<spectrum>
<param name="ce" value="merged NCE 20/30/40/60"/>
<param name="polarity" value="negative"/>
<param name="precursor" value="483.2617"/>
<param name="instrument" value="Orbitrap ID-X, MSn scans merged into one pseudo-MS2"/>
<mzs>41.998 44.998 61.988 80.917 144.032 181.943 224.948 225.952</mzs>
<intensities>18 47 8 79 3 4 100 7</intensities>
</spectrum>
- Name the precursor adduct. [M+HCOO]-
- Proposed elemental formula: C25H34N4O3
- Seeing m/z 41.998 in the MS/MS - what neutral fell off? C25H35N3O4
- Are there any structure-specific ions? 41.998 = cyanate
- Annotated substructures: amide; lactam; tertiary amine; benzene ring; piperazine
- In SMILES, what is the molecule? CCCCN1CCN(C(=O)C2CC(=O)N(c3ccc4c(c3)CCN4C(=O)C3CC3)C2)CC1
- Name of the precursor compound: 4-(4-BUTYLPIPERAZINE-1-CARBONYL)-1-(1-CYCLOPROPANECARBONYL-2,3-DIHYDRO-1H-INDOL-5-YL)PYRROLIDIN-2-ONE
